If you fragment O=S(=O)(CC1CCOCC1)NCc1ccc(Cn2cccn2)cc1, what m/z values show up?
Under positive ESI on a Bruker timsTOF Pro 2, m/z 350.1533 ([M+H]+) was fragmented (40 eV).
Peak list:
# Weak (<5%)
77.039	79.055	163.043	218.154
# Medium (5-30%)
91.055	118.066	171.092
# Strong (>30%)
105.071	119.074
